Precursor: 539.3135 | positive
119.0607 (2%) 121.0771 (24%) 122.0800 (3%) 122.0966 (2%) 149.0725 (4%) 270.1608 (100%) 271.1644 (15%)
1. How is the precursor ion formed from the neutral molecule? [2M+H]+
2. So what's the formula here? C16H19N3O
3. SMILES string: c1cc(C)c(NC(=O)C2CCn3ccnc3C2)cc1C
4. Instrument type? Bruker timsTOF Pro 2
5. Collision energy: 60 eV
6. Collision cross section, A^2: 269.6
